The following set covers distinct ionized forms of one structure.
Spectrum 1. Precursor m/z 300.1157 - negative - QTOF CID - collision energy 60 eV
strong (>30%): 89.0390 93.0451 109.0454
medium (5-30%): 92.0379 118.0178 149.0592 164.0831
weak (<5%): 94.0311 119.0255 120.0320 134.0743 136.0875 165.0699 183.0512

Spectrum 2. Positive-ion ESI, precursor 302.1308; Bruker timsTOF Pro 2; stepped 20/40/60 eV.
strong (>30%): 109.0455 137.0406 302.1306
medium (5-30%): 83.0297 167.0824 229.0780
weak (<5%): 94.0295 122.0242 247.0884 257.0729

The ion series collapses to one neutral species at 301.1230 from 300.1157 as [M-H]-, 301.1235 from 302.1308 as [M+H]+.
What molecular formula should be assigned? C16H16FN3O2
Key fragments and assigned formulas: from the [M+H]+ precursor, 257.0729 C14H10FN2O2+, 229.0780 C13H10FN2O+, 137.0406 C8H6FO+, 109.0455 C7H6F+
What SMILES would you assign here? Cc1ccc(F)cc1C(=O)Nc1ccnc(C(=O)N(C)C)c1
